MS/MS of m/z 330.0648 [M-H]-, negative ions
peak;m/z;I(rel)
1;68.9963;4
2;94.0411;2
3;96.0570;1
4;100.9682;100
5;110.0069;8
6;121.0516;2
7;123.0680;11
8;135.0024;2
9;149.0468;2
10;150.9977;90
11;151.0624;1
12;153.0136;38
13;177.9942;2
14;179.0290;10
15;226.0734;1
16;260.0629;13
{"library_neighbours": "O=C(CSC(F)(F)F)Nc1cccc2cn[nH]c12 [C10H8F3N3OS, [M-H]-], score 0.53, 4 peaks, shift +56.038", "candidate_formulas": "C16H14ClN3O3 (-0.9 ppm), C13H18Cl2F3NO (+1.0 ppm), C12H12F3N5OS (+1.8 ppm), C14H11ClFN7 (-8.4 ppm); 74 CHNOPSFCl formulas within 10 ppm", "formula": "C12H12F3N5OS", "smiles": "O=C(NCCCc1nc[nH]n1)c1cccnc1SC(F)(F)F", "name": "N-[3-(1H-1,2,4-triazol-3-yl)propyl]-2-[(trifluoromethyl)sulfanyl]pyridine-3-carboxamide", "instrument": "Bruker timsTOF Pro 2", "collision_energy": "40 eV", "ccs": "167.8"}
